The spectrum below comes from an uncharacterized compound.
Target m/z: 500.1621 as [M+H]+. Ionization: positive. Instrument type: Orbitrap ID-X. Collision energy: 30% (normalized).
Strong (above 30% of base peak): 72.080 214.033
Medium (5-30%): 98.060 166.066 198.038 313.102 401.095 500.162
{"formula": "C23H25F4N3O3S", "name": "PFI-2", "smiles": "O=C(C(Cc1cccc(C(F)(F)F)c1)NS(=O)(=O)c1cc(F)c2c(c1)CCNC2)N1CCCC1"}
